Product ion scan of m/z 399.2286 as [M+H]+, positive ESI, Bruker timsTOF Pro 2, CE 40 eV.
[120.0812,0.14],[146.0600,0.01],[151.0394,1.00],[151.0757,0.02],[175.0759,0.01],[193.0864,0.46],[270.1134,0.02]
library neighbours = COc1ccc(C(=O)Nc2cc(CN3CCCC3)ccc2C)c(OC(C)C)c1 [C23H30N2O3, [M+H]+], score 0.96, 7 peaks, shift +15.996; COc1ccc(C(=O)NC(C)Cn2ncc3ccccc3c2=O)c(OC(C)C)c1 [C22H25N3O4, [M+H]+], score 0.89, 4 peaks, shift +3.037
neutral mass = 398.2206
formula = C23H30N2O4
smiles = COc1ccc(C(=O)Nc2cc(CN3CCOCC3)ccc2C)c(OC(C)C)c1
